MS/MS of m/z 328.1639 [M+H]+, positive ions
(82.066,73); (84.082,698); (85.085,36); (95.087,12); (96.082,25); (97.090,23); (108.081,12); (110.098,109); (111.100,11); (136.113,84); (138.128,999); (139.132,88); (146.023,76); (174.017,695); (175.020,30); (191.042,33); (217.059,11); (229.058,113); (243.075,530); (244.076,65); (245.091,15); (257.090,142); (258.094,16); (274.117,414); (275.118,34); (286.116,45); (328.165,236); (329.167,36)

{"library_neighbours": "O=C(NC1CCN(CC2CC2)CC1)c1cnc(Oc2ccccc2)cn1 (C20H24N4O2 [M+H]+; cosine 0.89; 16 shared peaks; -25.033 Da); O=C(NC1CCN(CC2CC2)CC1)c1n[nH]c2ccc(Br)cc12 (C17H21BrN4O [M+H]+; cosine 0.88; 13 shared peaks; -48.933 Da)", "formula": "C16H20F3N3O", "fragments": "274.117 C12H15F3N3O+; 257.090 C12H12F3N2O+; 243.075 C11H10F3N2O+; 174.017 C7H3F3NO+; 146.023 C6H3F3N+; 138.128 C9H16N+; 110.098 C7H12N+; 84.082 C5H10N+", "smiles": "C(F)(F)(F)c1ccc(C(=O)NC2CCN(CC3CC3)CC2)cn1", "name": "N-[1-(cyclopropylmethyl)piperidin-4-yl]-6-(trifluoromethyl)pyridine-3-carboxamide", "instrument": "Bruker timsTOF Pro 2", "collision_energy": "40 eV", "ccs": "178.9"}
